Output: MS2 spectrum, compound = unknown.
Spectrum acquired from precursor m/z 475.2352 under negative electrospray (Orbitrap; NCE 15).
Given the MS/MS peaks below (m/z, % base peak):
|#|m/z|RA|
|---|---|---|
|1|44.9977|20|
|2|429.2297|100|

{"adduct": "[M+HCOO]-", "precursor_ion": "C27H31N4O4-", "neutral_losses": "CH2O2 (formic acid from the adduct) to 429.2297", "formula": "C26H30N4O2", "smiles": "NC(=O)C1CCCN(c2ccc(C(=O)N3CCC(c4cc5ccccc5[nH]4)CC3)cc2)C1"}
